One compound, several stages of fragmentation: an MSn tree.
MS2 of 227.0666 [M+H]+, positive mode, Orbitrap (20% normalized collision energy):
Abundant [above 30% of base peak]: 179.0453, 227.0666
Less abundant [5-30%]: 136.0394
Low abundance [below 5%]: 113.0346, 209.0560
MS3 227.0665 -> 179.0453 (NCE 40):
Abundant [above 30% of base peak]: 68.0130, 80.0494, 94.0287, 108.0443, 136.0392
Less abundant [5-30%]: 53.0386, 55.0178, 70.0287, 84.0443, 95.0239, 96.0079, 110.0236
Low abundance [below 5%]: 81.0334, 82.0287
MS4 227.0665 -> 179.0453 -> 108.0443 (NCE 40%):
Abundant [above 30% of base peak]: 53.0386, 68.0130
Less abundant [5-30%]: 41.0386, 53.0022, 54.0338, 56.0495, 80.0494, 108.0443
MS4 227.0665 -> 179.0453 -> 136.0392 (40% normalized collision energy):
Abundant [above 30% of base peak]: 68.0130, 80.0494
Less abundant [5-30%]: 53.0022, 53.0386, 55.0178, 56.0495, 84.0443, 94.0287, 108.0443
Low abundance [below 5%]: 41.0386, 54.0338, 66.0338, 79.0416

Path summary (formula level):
C9H11N2O5+ -(CH4O2)-> C8H7N2O3+ -(CHNO)-> C7H6NO2+
1. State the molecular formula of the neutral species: C9H10N2O5
2. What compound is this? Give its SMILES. O=c1ccn2c(n1)OC1C(O)C(CO)OC12
